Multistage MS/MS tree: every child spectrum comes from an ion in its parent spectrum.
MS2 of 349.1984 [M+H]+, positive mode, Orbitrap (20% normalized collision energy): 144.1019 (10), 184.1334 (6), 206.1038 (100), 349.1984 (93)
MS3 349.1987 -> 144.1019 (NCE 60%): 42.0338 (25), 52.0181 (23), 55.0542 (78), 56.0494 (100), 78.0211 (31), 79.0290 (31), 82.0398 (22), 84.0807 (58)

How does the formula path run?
C16H25N6O3+ -(C9H11N5O)-> C7H14NO2+
Deduce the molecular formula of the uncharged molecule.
C16H24N6O3
Please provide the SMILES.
n1c(NCCCN2CCC(C(=O)OC)CC2)[nH]c(=O)c2cnn(C)c12
